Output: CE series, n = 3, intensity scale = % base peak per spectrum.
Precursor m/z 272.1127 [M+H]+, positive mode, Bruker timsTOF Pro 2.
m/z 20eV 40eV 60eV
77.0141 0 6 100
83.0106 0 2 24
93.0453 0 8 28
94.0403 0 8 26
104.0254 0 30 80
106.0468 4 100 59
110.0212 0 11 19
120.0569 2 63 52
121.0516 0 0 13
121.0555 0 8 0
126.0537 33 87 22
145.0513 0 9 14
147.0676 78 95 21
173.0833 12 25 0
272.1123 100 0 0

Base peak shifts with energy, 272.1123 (C11H13F3N5+) first, then 77.0141 (C4HN2+) at the top of the ramp.
Interpreted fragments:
173.0833 C9H9N4+; 147.0676 C7H7N4+; 145.0513 C7H5N4+; 126.0537 C4H7F3N+; 121.0516 C5H5N4+; 120.0569 C6H6N3+; 110.0212 C3H3F3N+; 106.0468 C4H6F2N+
Suggest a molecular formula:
C11H12F3N5
Please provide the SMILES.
N#Cc1cnc(N2CCN(CC(F)(F)F)CC2)cn1
Structure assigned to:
5-[4-(2,2,2-trifluoroethyl)piperazin-1-yl]pyrazine-2-carbonitrile
